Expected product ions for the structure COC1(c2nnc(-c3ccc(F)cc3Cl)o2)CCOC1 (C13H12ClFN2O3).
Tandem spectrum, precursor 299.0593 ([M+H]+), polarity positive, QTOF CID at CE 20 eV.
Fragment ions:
strong (>30%): 101.0600 196.9920 299.0597
medium (5-30%): 71.0493 199.0075 239.0385 267.0335
